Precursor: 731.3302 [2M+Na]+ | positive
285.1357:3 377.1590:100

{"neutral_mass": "354.1692", "formula": "C19H22N4O3", "precursor_ion": "C38H44N8NaO6+", "fragments": "377.1590 C19H22N4NaO3+", "groups": "amide; aniline nitrogen; benzene ring; pyridine", "smiles": "Cc1ccc(NC(=O)C(C)C)cc1NCCn1c(=O)oc2cccnc21", "instrument": "Bruker timsTOF Pro 2", "collision_energy": "60 eV", "ccs": "262.9"}
